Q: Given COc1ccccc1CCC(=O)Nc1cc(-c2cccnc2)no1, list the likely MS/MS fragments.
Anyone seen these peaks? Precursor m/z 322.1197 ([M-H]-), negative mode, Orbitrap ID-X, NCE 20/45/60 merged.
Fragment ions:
30-100%:
322.1197
5-30%:
52.0187 72.9925 106.0418 218.0817
0-5%:
65.9979 160.0761
